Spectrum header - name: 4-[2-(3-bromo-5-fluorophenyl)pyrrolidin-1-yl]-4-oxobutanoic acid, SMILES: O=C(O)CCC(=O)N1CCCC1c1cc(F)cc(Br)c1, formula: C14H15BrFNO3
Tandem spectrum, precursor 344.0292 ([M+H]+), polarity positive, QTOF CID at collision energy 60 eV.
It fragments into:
100.0407 23 C4H6NO2+
107.0294 24 C7H4F+
108.0377 60 C7H5F+
115.0545 69 C9H7+
127.0548 268
128.0618 179 C10H8+
133.0453 530 C9H6F+
145.0449 20 C10H6F+
146.0530 258 C10H7F+
147.0609 999 C10H8F+
186.9560 103 C7H5BrF+
Ion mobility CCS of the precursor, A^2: 169.4
